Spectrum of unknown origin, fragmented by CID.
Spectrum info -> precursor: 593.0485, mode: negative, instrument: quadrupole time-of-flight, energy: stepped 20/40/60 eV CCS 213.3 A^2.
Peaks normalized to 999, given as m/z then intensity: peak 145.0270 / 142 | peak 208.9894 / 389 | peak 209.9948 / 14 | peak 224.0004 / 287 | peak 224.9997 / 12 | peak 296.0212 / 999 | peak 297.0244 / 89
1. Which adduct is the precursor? [2M-H]-
2. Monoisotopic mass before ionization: 297.0283
3. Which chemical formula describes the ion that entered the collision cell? C20H19F6N2O8S2-
4. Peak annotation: 145.0270 C7H4F3-
5. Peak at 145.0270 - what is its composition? C7H4F3-
6. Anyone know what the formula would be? C10H10F3NO4S
7. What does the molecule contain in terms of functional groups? carboxylic acid, sulfonamide, benzene ring, trifluoromethyl
8. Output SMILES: CC(NS(=O)(=O)c1cccc(C(F)(F)F)c1)C(=O)O
